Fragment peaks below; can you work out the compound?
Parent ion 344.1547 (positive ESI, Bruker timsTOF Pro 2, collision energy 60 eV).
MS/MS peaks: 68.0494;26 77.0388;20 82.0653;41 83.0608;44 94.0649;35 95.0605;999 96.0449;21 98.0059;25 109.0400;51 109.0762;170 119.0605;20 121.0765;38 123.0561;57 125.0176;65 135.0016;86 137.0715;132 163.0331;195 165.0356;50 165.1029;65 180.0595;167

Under [M+H]+, neutral M equals 344.1547 - 1.0073 = 343.1474 Da.
formula_candidates=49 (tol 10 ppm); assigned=C17H21N5OS; error=+2.2 ppm; rdbe=10
Proposed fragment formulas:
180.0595 C8H10N3S+, loss of C9H12N2O
163.0331 C8H7N2S+, loss of C9H15N3O
137.0715 C7H9N2O+, loss of C10H13N3S
109.0762 C6H9N2+, loss of C11H13N3OS
95.0605 C5H7N2+, loss of C12H15N3OS
Candidate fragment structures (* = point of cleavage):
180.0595 *Nc1nc(CC)nc2sccc12
163.0331 *c1nc(CC)nc2sccc12
137.0715 *CCOC(*)c1cnn(C)c1
95.0605 *C(*)c1cnn(C)c1
Compound: CCc1nc(NC2CCCOC2c2cnn(C)c2)c2ccsc2n1; Formula: C17H21N5OS
WARNING: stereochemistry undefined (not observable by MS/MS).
